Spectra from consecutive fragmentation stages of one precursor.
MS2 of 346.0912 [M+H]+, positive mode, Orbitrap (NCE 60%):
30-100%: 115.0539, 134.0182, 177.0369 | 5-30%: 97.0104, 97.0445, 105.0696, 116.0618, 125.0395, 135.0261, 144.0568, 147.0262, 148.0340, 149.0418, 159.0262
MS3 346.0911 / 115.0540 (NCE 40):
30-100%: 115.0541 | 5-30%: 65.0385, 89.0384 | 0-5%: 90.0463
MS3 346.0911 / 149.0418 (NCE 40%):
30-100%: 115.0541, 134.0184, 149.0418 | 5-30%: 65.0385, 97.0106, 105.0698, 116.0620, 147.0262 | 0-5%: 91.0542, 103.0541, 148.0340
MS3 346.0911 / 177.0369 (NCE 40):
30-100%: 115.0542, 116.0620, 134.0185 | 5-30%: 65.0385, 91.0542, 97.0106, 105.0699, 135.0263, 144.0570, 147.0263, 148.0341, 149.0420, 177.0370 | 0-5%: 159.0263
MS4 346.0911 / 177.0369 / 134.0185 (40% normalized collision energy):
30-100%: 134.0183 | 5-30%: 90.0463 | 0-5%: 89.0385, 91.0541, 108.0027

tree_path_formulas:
C18H17FNO3S+, minus C9H8FNO3 gives C9H9S+
C18H17FNO3S+, minus C8H8FNO2 gives C10H9OS+, minus C2H3O gives C8H6S+
Molecular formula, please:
C18H16FNO3S
Canonical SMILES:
O=C(COc1ccccc1F)NCCc1ccc(-c2ccoc2)s1
